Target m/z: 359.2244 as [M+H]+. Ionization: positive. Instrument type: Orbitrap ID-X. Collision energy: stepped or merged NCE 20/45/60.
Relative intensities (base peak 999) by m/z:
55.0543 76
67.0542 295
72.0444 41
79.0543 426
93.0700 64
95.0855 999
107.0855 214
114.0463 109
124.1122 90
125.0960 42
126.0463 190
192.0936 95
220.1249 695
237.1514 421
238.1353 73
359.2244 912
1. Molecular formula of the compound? C20H27FN4O
2. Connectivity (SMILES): O=C(NC12CCCC1N(c1cc(F)ncn1)CCC2)C1CC2CCCC21
